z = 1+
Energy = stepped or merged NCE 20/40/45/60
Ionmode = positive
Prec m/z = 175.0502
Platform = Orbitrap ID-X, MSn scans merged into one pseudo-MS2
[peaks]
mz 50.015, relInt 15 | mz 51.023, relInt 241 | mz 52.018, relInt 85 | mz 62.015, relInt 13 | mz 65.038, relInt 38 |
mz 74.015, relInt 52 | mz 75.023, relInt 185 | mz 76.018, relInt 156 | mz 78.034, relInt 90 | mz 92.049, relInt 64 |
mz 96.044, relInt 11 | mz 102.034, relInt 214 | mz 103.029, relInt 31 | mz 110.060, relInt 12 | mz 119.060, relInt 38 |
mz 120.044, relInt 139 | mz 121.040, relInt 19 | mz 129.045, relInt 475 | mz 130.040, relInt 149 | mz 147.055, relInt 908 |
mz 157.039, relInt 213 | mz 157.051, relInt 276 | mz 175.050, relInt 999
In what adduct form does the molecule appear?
[M+H]+
Possible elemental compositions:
C9H6N2O2 (0.0 ppm), C6H10ClF3 (+3.5 ppm), C4H7ClN6 (+4.9 ppm)
Formula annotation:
C9H6N2O2
Assigned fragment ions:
157.039 C9H5N2O+, 147.055 C8H7N2O+, 129.045 C8H5N2+
2D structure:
O=C(O)c1cccc2nccnc12
Assigned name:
quinoxaline-5-carboxylic acid
